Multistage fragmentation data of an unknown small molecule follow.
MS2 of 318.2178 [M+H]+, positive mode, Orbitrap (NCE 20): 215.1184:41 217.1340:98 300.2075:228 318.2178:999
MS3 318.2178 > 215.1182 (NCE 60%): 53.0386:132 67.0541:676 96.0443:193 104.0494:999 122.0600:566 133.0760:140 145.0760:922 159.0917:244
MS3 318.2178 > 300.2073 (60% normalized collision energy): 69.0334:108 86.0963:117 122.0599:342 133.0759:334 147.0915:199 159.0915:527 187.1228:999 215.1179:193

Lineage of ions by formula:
C18H28N3O2+ -(C5H13NO)-> C13H15N2O+
C18H28N3O2+ -(H2O)-> C18H26N3O+
{"formula": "C18H27N3O2", "smiles": "CC(O)c1cccc(N2CCC(C(=O)N3CCCCC3)CC2)n1"}
